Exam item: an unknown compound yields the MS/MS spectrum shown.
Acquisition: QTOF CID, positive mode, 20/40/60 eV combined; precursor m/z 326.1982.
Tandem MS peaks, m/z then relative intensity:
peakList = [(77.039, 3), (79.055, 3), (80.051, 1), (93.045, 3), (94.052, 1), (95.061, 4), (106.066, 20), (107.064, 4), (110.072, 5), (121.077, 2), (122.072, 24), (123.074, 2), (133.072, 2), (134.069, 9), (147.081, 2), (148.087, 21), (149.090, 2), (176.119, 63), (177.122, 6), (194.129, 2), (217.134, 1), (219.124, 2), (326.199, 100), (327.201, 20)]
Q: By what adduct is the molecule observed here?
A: [M+H]+
Q: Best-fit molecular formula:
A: C18H23N5O
Q: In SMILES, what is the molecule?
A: Cc1cnc(C(=O)NC2CCCN(c3ccc(C)nn3)C2)c(C)c1
Q: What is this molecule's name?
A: 3,5-dimethyl-N-[1-(6-methylpyridazin-3-yl)piperidin-3-yl]pyridine-2-carboxamide
